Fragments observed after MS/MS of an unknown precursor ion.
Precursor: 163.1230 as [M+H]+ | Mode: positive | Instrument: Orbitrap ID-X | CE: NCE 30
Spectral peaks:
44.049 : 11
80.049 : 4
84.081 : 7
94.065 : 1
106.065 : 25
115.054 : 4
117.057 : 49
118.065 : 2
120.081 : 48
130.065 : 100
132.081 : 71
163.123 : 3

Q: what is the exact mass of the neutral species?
162.1157
Determine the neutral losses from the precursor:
CH5N (methylamine) to 132.081
Formula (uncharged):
C10H14N2
In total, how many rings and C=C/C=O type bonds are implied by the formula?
5
Pathway, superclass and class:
Alkaloids; Nicotinic acid alkaloids
Known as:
Metanicotine
2D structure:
CNCCC=Cc1cccnc1
